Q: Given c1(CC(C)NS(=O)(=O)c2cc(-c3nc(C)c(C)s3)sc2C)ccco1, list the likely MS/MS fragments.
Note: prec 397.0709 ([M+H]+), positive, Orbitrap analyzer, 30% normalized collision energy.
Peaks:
```text
315.0294|100;
208.0251|78;
271.9872|26;
109.0647|18;
83.0490|17;
397.0710|6;
226.0358|6;
224.0201|5;
209.0332|4;
223.0124|4;
155.9936|3;
81.0334|3
```
